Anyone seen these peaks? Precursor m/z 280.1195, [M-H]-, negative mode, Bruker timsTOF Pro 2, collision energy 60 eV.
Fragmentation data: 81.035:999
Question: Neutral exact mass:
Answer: 281.1263
Question: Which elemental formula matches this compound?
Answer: C14H19NO5
Question: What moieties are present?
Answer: carboxylic acid; amide; furan
Question: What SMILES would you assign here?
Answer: C1(CN(CCC(=O)O)C(=O)c2ccc(C)o2)CCCO1
